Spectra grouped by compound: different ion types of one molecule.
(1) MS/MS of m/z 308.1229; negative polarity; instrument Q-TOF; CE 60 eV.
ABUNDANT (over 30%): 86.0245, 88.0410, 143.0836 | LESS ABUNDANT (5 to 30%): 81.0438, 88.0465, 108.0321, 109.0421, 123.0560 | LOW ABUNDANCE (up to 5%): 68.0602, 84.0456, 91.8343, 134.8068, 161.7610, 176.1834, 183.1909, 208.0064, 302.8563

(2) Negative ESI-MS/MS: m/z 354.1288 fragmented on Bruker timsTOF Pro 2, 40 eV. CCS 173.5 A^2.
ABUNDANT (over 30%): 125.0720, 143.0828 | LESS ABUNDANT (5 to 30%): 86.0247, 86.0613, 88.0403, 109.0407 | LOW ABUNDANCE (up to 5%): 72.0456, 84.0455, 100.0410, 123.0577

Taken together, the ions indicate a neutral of 309.1302 from 308.1229 as [M-H]-, 309.1306 from 354.1288 as [M+HCOO]-.
1. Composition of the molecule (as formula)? C12H18F3N3O3
2. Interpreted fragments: from the [M-H]- precursor, 143.0836 C6H11N2O2-; 123.0560 C6H7N2O-; 108.0321 C5H4N2O-; 88.0410 C3H6NO2-; 86.0245 C3H4NO2-
3. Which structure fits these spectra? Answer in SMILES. O1CCN(C(=O)NCC2(C(F)(F)F)CC2)CC1C(=O)NC
